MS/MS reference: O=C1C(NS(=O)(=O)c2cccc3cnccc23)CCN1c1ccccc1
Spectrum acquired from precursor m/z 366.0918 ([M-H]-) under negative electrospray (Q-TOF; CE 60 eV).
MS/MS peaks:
picco 63.964 int. 2 "O2S-"
picco 92.050 int. 24 "C6H6N-"
picco 128.051 int. 83 "C9H6N-"
picco 142.067 int. 100 "C10H8N-"
picco 143.065 int. 28
picco 144.046 int. 15 "C9H6NO-"
picco 154.052 int. 7
picco 167.062 int. 18
picco 169.076 int. 9
CCS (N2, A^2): 183.9
